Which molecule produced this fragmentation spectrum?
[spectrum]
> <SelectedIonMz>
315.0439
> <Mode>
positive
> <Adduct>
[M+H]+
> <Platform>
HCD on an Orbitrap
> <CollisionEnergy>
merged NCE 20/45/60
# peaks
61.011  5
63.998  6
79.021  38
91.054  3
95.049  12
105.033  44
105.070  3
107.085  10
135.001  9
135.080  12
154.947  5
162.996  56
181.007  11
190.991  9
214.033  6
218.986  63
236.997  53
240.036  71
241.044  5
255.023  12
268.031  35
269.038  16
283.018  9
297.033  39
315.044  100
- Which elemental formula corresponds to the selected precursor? C15H11N2O4S+
- Interpreted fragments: 297.033 C15H9N2O3S+, 269.038 C14H9N2O2S+, 268.031 C14H8N2O2S+, 240.036 C13H8N2OS+, 236.997 C9H5N2O4S+, 218.986 C9H3N2O3S+, 162.996 C7H3N2OS+, 105.033 C7H5O+
- Annotated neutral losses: H2O (water) to 297.033, CH2O2 (formic acid (or H2O + CO)) to 269.038, C6H6 (benzene) to 236.997
- Which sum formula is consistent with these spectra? C15H10N2O4S
- Which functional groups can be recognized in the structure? carboxylic acid, ketone, aniline nitrogen, benzene ring, pyridine, thiophene
- Identify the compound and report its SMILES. Nc1c(C(=O)c2ccccc2)sc2[nH]c(=O)c(C(=O)O)cc12
